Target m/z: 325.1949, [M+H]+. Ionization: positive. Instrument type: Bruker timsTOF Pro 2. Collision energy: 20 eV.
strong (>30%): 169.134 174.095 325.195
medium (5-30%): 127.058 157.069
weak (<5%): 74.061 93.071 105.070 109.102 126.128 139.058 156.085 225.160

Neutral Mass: 324.1871
Formula: C17H28N2O2S
Precursor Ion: C17H29N2O2S+
Fragments: 174.095 C8H16NOS+, 169.134 C9H17N2O+, 157.069 C8H13OS+, 127.058 C7H11S+, 126.128 C8H16N+
Smiles: O=C(NCC1CC2CCC1C2)NC1CCOC2(CCSC2)C1
